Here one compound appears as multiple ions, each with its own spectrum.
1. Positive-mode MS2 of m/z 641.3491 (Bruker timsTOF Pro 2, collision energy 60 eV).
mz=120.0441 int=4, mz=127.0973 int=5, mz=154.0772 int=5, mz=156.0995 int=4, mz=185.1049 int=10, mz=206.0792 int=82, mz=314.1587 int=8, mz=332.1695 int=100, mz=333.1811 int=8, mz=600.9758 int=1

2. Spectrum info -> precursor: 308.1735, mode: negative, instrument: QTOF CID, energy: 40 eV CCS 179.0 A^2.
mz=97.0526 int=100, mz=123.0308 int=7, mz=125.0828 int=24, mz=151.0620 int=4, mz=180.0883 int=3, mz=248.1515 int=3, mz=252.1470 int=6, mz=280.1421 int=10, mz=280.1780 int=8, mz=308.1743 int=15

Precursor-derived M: 309.1799 from 641.3491 as [2M+Na]+; 309.1808 from 308.1735 as [M-H]-.
formula	C14H23N5O3
fragments	from the [2M+Na]+ precursor, 332.1695 C14H23N5NaO3+; 314.1587 C14H21N5NaO2+; 206.0792 C9H13NNaO3+; 127.0973 C5H11N4+; 120.0441 C7H6NO+
smiles	CCn1nc(C)nc1NC(=O)CN1CCCCC(OC)C1=O
name	N-(1-ethyl-3-methyl-1H-1,2,4-triazol-5-yl)-2-(3-methoxy-2-oxoazepan-1-yl)acetamide
